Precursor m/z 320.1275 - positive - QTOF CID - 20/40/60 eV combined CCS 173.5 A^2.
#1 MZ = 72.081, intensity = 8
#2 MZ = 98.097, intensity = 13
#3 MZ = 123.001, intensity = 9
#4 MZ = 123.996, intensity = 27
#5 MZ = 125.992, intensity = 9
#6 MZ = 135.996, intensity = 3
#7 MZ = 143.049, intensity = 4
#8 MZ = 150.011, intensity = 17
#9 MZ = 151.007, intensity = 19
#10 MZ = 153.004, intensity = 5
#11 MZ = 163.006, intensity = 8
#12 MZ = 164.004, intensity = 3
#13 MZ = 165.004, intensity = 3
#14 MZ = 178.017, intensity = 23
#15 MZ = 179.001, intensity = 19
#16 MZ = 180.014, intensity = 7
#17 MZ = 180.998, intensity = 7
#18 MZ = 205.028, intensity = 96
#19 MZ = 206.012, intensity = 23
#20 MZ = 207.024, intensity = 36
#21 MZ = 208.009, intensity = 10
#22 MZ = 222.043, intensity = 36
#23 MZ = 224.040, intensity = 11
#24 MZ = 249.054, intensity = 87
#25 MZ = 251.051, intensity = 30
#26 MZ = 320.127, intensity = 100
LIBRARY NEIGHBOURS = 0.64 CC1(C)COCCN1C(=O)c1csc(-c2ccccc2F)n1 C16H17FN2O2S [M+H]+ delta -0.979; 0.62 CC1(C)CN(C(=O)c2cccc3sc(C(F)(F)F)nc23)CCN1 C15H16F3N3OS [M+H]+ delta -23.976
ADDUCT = [M+H]+
CANDIDATE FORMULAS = C15H18ClN5O (+0.7 ppm), C13H17N7OS (-4.1 ppm), C21H15F2N (+9.3 ppm); 52 CHNOPSFCl formulas within 10 ppm
FORMULA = C15H18ClN5O
FRAGMENTS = 249.054 C11H10ClN4O+; 205.028 C9H6ClN4+; 123.996 C6H3ClN+
SMILES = C1CCN(CCNC(=O)c2cc(Cl)ccc2-n2cncn2)C1
